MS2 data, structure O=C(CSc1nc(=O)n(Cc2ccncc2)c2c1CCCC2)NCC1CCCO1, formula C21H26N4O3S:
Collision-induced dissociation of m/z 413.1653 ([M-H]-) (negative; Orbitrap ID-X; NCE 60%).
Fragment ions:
INTENSE, >30%: m/z 82.9955,174.0586 [C7H12NO2S-],179.0273
